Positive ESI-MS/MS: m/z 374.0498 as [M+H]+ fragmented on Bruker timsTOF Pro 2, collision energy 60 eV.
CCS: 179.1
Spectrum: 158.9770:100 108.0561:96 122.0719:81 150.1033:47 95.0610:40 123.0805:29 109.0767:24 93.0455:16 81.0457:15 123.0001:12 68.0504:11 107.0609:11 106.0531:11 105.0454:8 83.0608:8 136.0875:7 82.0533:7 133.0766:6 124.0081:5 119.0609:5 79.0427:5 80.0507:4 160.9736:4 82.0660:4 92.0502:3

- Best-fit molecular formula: C15H17Cl2N3O2S
- Structure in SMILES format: Cn1cc(C2CCCN2S(=O)(=O)Cc2c(Cl)cccc2Cl)cn1
